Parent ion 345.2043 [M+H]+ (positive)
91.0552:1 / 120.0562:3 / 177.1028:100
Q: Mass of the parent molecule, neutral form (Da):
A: 344.1961
Q: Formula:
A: C17H24N6O2
Q: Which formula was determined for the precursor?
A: C17H25N6O2+
Q: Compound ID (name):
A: 5-[(2S,4R)-1-(3-cyclohexyl-1H-pyrazole-5-carbonyl)-4-methoxypyrrolidin-2-yl]-1H-1,2,4-triazole
Q: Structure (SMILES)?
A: COC1CC(c2ncn[nH]2)N(C(=O)c2cc(C3CCCCC3)n[nH]2)C1
Q: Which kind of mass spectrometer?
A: Bruker timsTOF Pro 2
Q: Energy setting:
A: 60 eV
Q: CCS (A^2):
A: 188.4
